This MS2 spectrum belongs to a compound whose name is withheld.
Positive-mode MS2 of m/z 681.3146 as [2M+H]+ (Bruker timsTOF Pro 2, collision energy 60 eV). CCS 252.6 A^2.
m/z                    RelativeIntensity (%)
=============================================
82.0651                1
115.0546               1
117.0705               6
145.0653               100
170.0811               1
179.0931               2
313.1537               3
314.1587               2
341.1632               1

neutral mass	340.1535
precursor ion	C36H41N8O6+
fragments	145.0653 C10H9O+; 117.0705 C9H9+
formula	C18H20N4O3
rdbe	11
groups	carboxylic acid, amide, benzene ring
smiles	O=C(NC1CC(C(=O)O)CC1n1ccnn1)c1ccc2c(c1)CCC2
name	(3R,4S)-3-(2,3-dihydro-1H-indene-5-amido)-4-(1H-1,2,3-triazol-1-yl)cyclopentane-1-carboxylic acid
